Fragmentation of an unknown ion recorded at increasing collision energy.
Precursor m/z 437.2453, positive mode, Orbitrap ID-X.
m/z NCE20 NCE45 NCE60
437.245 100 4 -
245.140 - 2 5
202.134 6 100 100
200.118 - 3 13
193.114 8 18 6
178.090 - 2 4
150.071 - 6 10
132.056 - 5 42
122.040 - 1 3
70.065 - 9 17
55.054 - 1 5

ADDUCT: [M+H]+
FRAGMENTS: 193.114 C11H14FN2+; 150.071 C9H9FN+; 132.056 C7H6N3+; 70.065 C4H8N+
FORMULA: C24H29FN6O
SMILES: CC1CCN(c2ccc(-c3noc(CN4CCN(c5ccccc5F)CC4)n3)cn2)CC1
